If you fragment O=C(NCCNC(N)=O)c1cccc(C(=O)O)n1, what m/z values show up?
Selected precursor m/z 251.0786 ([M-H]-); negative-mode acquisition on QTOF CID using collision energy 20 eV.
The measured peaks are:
              mass Relative intensity         Annotation
          234.0526                 10         C10H8N3O4-
          190.0625                 47          C9H8N3O2-
          164.0831                100          C8H10N3O-
CCS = 151.6
